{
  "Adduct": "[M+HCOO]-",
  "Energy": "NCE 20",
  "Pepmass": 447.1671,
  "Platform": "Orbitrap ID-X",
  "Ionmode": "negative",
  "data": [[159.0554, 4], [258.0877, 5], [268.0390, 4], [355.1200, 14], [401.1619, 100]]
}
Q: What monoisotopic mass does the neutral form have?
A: 402.1692
Q: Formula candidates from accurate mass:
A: C23H30O2S2 (+0.4 ppm), C23H22N4O3 (-0.7 ppm), C11H22F4N10S (+0.8 ppm), C14H24FN8O3P (-1.0 ppm), C23H25ClF2N2 (+3.6 ppm); 61 CHNOPSFCl formulas within 5 ppm
Q: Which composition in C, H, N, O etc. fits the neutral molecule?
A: C23H22N4O3
Q: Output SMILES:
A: CCOC(=O)c1nn(-c2ccccc2)c(=O)cc1NCCc1c[nH]c2ccccc12
